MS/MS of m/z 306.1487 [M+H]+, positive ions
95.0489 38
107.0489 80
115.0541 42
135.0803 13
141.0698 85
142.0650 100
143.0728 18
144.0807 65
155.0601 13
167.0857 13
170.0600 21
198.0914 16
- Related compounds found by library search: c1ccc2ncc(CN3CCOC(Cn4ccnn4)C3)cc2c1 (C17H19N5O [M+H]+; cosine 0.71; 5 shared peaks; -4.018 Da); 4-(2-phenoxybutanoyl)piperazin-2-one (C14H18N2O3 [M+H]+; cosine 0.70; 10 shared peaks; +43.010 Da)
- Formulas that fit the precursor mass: C12H20F5NO2 (0.0 ppm), C20H19NO2 (-0.5 ppm), C13H16FN7O (+4.5 ppm), C8H22F2N5O3P (-4.6 ppm); 15 CHNOPSFCl formulas within 5 ppm
- Anyone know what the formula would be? C20H19NO2
- Which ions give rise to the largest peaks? 198.0914 C13H12NO+, 170.0600 C11H8NO+, 144.0807 C10H10N+, 143.0728 C10H9N+, 142.0650 C10H8N+, 115.0541 C9H7+, 107.0489 C7H7O+, 95.0489 C6H7O+
- Suggested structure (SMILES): CCC(Oc1ccccc1)C(=O)Nc1cccc2ccccc12
- MS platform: Orbitrap ID-X
- Which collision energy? NCE 60%
